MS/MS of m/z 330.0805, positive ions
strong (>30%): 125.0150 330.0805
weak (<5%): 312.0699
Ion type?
[M+H]+
From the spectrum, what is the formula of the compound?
C17H13ClFN3O
What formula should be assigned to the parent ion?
C17H14ClFN3O+
Which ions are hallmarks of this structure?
125.0150 = chlorobenzyl
Report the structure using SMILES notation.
O=C(Nc1ccn(Cc2ccc(Cl)cc2)n1)c1cccc(F)c1
So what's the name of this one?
N-[1-(4-chlorobenzyl)-1H-pyrazol-3-yl]-3-fluorobenzamide
MS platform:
Orbitrap ID-X
Collision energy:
NCE 20%
